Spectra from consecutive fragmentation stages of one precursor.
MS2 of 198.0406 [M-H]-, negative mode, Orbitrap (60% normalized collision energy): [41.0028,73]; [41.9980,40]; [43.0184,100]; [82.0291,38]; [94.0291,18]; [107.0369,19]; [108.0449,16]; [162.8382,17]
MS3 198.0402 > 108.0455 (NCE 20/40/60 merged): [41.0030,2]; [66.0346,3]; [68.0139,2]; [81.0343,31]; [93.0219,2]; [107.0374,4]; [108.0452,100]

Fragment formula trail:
C8H8NO5- -(C2H2O4)-> C6H6NO-
formula: C8H9NO5
name: Clavulanic acid
smiles: O=C(O)C1C(=CCO)OC2CC(=O)N21
main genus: Streptomyces
